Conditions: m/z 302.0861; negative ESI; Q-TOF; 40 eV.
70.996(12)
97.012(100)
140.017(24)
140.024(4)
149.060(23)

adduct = [M-H]-
candidate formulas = C8H19ClFN5O2S (+0.6 ppm), C16H17NO3S (+1.5 ppm), C10H18N5O2PS (+4.9 ppm), C13H15F2NO5 (+5.1 ppm), C11H17F4NO2S (+5.8 ppm); 45 CHNOPSFCl formulas within 10 ppm
formula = C16H17NO3S
fragments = 149.060 C9H9O2-, 140.017 C6H6NOS-, 97.012 C5H5S-
smiles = Cc1ccsc1C(=O)NCC(Cc1ccccc1)C(=O)O
name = 2-benzyl-3-[(3-methylthiophen-2-yl)formamido]propanoic acid
